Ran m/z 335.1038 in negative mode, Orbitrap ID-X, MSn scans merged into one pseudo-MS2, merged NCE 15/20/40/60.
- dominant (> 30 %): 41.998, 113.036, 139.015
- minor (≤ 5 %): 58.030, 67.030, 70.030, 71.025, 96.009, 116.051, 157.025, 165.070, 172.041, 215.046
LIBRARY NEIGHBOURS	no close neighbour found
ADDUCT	[M-H]-
FORMULA	C19H16N2O4
DIAGNOSTIC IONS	41.998 = cyanate
RDBE	13
SMILES	N#CCC(NC(=O)OCC1c2ccccc2-c2ccccc21)C(=O)O
